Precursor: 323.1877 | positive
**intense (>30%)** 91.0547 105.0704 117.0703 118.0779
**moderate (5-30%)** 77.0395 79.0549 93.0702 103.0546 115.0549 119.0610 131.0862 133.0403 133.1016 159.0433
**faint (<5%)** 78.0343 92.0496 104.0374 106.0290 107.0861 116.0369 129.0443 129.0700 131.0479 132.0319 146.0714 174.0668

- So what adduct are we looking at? [M+H]+
- Which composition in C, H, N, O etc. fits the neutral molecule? C19H22N4O
- Substructures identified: amide; benzene ring; pyrazole
- Structure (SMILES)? CC(C)c1ccc(CNC(=O)c2c[nH]cc2-c2cnn(C)c2)cc1
- Record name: 4-(1-methyl-1H-pyrazol-4-yl)-N-{[4-(propan-2-yl)phenyl]methyl}-1H-pyrrole-3-carboxamide
- MS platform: Bruker timsTOF Pro 2
- Which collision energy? 60 eV
- CCS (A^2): 185.0
